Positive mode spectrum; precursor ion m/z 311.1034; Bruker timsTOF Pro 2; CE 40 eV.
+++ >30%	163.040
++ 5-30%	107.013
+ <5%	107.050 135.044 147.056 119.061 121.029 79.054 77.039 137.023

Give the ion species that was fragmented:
[M+H]+
Parent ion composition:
C17H15N2O4+
Calculated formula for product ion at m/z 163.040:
C9H7O3+
Proposed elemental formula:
C17H14N2O4
Present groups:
amide, lactam, benzene ring
Give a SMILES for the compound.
c12ccccc1N(C(=O)c1cccc3c1OCCO3)CC(=O)N2
